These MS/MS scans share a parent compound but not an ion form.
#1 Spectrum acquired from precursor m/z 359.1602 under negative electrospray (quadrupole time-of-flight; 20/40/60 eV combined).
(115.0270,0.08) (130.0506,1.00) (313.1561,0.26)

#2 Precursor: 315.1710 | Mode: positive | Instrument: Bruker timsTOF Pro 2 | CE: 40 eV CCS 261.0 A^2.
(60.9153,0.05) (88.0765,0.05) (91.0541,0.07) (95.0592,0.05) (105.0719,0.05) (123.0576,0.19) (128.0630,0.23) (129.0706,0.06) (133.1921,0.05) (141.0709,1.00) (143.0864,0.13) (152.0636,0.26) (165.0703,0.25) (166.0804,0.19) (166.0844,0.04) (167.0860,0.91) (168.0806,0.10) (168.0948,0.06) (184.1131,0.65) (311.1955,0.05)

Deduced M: 314.1620 from 359.1602 as [M+HCOO]-, 314.1637 from 315.1710 as [M+H]+.
Formula: C18H22N2O3
Fragments: from the [M+HCOO]- precursor, 313.1561 C18H21N2O3-; 130.0506 C5H8NO3-; 115.0270 C4H5NO3-
Smiles: COCC(O)CNC(=O)NC1CC1c1ccc2ccccc2c1
